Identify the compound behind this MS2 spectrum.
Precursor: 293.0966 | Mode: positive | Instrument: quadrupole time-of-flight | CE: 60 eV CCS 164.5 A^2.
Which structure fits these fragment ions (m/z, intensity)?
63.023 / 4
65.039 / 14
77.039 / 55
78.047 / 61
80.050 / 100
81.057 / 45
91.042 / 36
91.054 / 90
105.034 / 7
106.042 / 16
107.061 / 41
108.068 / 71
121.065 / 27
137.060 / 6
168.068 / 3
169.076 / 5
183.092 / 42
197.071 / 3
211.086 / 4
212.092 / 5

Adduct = [M+H]+
Formula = C14H16N2O3S
Smiles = COc1ccc(S(=O)(=O)Nc2ncccc2C)c(C)c1
